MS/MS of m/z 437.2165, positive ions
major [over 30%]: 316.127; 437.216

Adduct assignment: [M+Na]+. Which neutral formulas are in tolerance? C21H38Cl2F2O (+1.2 ppm), C22H30N4O4 (+1.4 ppm), C20H38ClF2O2P (+1.6 ppm), C17H31ClN8O2 (+3.5 ppm), C17H30F4N4O3 (+4.5 ppm); 83 CHNOPSFCl formulas within 10 ppm. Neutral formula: C22H30N4O4. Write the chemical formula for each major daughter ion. 316.127 C14H19N3NaO4+. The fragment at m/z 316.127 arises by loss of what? C8H11N. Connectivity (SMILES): CN(Cc1ccccc1)C(=O)NCCC(=O)NC1CCC(N2C(=O)CCC2=O)CC1. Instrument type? Bruker timsTOF Pro 2. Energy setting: 40 eV. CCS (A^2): 199.6.
